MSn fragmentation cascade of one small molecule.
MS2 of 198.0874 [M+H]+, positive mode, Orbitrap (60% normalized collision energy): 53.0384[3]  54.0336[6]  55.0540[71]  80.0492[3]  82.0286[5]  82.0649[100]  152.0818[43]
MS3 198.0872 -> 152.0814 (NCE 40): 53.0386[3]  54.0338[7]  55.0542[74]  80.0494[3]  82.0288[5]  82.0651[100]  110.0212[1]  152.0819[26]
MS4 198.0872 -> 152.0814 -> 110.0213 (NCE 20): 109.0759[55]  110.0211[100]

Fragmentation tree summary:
C8H12N3O3+ -(CH2O2)-> C7H10N3O+
formula	C8H11N3O3
smiles	O=C(O)Cn1nc2n(c1=O)CCCC2
name	2-{3-oxo-2H,3H,5H,6H,7H,8H-[1,2,4]triazolo[4,3-a]pyridin-2-yl}acetic acid
